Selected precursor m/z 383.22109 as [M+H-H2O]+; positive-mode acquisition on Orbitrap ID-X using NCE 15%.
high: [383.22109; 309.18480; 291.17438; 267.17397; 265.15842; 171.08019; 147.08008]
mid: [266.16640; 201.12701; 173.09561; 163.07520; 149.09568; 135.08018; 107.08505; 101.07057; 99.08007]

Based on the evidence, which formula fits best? C24H32O5. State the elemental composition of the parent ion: C24H31O4+. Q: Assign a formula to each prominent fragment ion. 309.18480 C21H25O2+, 291.17438 C21H23O+, 267.17397 C19H23O+, 265.15842 C19H21O+, 171.08019 C12H11O+, 147.08008 C10H11O+, 135.08018 C9H11O+, 99.08007 C6H11O+. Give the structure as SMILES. CCC(=O)OC1(C(C)=O)CCC2C3CCC4=CC(=O)C=CC4(C)C3C(O)CC21C. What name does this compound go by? deprodone propionate.
